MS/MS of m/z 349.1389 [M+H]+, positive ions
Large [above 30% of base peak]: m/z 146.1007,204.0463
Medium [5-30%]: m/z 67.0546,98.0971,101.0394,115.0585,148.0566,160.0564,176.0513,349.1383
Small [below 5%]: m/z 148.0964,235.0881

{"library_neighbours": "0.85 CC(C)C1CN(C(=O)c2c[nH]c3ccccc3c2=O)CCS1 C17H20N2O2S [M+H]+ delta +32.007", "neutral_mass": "348.1308", "formula": "C18H21FN2O2S", "fragments": "204.0463 C11H7FNO2+, 148.0566 C9H7FN+, 146.1007 C7H16NS+", "groups": "amide; thioether; benzene ring; pyridine; aryl fluoride", "smiles": "CSC1CCCC1N(C)C(=O)c1c[nH]c2c(C)cc(F)cc2c1=O", "instrument": "Bruker timsTOF Pro 2", "collision_energy": "20/40/60 eV combined", "ccs": "180.5"}
